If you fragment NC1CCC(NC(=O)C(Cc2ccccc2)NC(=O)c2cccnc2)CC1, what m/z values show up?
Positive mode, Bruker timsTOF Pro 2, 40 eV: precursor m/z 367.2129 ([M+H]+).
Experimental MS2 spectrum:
above 30% of base peak:
225.1032 106.0297
5-30%:
115.1241 98.0975 81.0711 78.0351
below 5%:
120.0818 79.0556
